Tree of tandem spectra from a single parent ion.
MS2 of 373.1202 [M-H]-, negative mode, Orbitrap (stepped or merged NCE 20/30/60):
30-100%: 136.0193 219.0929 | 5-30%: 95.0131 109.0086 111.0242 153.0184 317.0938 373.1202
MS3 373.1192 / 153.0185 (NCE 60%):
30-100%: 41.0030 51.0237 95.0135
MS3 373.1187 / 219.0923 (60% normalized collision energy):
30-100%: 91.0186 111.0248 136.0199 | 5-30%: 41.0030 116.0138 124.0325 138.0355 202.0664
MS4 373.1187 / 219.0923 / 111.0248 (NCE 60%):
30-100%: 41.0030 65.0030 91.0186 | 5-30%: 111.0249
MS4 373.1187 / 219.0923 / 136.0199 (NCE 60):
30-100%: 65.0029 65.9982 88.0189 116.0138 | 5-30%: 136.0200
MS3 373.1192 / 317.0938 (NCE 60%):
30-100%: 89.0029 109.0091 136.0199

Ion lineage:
C19H18FN2O5-, minus C12H13FN2O gives C7H5O4-
C19H18FN2O5-, minus C3H4O gives C16H14FN2O4-
1. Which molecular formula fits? C19H19FN2O5
2. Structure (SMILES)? O=c1cc(CO)oc(CN2CCC(c3noc4cc(F)ccc34)CC2)c1O
